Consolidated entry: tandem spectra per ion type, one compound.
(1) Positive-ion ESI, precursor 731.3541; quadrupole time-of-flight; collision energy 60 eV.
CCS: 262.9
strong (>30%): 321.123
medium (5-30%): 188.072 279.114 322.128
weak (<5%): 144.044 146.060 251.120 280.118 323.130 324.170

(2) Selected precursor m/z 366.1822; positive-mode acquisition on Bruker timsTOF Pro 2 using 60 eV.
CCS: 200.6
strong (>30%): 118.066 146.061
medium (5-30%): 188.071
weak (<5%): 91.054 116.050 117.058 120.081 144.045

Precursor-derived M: 365.1734 from 731.3541 as [2M+H]+; 365.1749 from 366.1822 as [M+H]+.
Question: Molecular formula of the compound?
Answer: C21H23N3O3
Question: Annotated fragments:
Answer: from the [2M+H]+ precursor, 321.123 C19H17N2O3+, 279.114 C17H15N2O2+, 188.072 C11H10NO2+
Question: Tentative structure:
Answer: c1c(C(=O)Nc2cc(C(=O)NCC)ccc2C)ccc2c1CCN2C(C)=O
